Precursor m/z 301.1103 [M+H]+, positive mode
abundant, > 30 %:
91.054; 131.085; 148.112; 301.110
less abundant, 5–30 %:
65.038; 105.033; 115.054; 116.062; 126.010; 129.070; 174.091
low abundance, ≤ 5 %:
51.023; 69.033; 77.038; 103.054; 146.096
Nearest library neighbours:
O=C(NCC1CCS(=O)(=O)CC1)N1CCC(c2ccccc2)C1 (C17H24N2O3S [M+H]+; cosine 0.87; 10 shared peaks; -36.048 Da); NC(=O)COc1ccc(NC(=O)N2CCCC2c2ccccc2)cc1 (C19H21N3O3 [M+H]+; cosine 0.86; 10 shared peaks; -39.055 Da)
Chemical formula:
C17H17ClN2O
Which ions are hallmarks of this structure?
91.054 = benzyl/tropylium
Structure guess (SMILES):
O=C(Nc1ccc(Cl)cc1)N1CCC(c2ccccc2)C1
What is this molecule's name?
N-(4-chlorophenyl)-3-phenylpyrrolidine-1-carboxamide
Instrument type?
Orbitrap ID-X, MSn scans merged into one pseudo-MS2
CE:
NCE 20/30/40/60 merged
